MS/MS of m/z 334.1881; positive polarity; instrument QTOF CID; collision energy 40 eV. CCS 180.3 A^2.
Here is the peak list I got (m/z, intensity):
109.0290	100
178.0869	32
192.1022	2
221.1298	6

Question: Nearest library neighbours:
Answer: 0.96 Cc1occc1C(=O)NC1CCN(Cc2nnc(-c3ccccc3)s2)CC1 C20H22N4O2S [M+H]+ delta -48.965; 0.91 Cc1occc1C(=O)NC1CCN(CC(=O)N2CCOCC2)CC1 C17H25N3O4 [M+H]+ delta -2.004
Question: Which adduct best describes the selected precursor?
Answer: [M+H]+
Question: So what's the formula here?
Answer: C16H23N5O3
Question: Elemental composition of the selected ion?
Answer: C16H24N5O3+
Question: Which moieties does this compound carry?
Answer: amide, tertiary amine, piperidine, furan
Question: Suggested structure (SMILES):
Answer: Cc1occc1C(=O)NC1CCN(Cc2nc(N(C)C)no2)CC1
